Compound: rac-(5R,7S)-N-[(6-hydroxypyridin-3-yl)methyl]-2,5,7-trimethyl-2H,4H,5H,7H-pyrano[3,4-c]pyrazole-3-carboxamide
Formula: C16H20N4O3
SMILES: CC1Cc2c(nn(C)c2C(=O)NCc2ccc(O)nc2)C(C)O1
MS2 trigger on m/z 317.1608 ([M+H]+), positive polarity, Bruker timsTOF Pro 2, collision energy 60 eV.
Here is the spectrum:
**Mid [5-30%]** 77.038,78.034,79.054,82.065,93.045,93.057,105.045,106.053,106.065,119.061,132.069,133.076,138.067
**High [>30%]** 80.050,94.066,95.060,108.045,121.076,123.092,149.071
